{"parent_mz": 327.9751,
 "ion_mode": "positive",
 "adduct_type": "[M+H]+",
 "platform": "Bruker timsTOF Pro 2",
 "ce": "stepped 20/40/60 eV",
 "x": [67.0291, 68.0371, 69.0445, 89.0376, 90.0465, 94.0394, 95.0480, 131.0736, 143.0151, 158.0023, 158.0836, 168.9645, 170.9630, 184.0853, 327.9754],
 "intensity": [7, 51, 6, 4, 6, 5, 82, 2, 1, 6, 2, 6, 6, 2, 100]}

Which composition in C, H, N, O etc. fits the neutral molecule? C11H10BrN3O2S
Resolved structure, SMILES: Cc1c(Br)cccc1S(=O)(=O)Nc1cnccn1
